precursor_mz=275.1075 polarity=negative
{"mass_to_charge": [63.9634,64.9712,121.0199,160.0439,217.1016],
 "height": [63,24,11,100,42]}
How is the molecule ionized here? [M-H]-
Monoisotopic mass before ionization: 276.1144
Formula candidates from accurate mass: C11H20N2O4S (+1.4 ppm), C14H19F3S (-4.3 ppm), C12H13FN6O (+4.7 ppm), C17H15F3 (+7.9 ppm); 27 CHNOPSFCl formulas within 10 ppm
Which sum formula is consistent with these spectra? C11H20N2O4S
Compound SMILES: CC(C)N(CC(=O)O)S(=O)(=O)N1CC2CCC1C2
Instrument: Bruker timsTOF Pro 2
CE: 40 eV
Collision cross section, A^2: 160.9
